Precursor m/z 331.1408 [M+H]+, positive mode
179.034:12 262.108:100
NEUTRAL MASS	330.1328
FORMULA	C16H18N4O4
FRAGMENTS	262.108 C14H16NO4+; 179.034 C9H7O4+
GROUPS	carboxylic acid; amide; benzene ring; pyrrolidine
SMILES	O=C(O)COc1ccc(C(=O)N2CCCC2Cn2cncn2)cc1
INSTRUMENT	Bruker timsTOF Pro 2
COLLISION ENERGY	20 eV
CCS	178.8
